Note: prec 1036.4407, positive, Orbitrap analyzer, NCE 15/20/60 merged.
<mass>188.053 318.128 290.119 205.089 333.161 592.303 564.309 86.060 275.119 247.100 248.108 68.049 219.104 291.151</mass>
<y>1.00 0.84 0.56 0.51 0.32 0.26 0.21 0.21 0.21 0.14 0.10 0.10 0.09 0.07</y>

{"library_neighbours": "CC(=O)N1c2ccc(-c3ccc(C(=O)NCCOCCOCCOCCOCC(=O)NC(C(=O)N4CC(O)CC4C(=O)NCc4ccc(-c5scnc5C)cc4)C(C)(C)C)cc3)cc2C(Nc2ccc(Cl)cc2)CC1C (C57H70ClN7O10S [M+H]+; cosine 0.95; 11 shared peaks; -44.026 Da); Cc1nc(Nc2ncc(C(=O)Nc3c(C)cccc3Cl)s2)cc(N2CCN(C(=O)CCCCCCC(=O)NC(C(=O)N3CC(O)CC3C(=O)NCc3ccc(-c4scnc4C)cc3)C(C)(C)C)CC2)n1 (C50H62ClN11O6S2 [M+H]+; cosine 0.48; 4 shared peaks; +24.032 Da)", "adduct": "[M+H]+", "formula": "C55H66ClN7O9S", "precursor_ion": "C55H67ClN7O9S+", "fragments": "188.053 C11H10NS+; 86.060 C4H8NO+; 68.049 C4H6N+", "name": "MZP-54", "smiles": "CC(=O)N1c2ccc(-c3ccc(C(=O)NCCOCCOCCOCC(=O)NC(C(=O)N4CC(O)CC4C(=O)NCc4ccc(-c5scnc5C)cc4)C(C)(C)C)cc3)cc2C(Nc2ccc(Cl)cc2)CC1C"}
